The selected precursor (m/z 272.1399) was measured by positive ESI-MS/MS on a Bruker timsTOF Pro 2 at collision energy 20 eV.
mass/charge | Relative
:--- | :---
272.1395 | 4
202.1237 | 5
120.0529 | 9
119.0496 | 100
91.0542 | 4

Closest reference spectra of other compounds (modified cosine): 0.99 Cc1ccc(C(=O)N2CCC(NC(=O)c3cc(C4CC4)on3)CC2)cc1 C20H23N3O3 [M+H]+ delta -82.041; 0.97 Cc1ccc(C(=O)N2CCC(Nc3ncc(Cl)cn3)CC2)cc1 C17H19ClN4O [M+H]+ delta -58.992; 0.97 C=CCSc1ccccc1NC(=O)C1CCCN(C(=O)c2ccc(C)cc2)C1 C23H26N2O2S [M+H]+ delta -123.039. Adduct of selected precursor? [M+H]+. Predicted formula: C15H17N3O2. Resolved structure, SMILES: c1nc(C2CCCCN2C(=O)c2ccc(C)cc2)no1. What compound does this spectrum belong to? 1-(4-methylbenzoyl)-2-(1,2,4-oxadiazol-3-yl)piperidine.
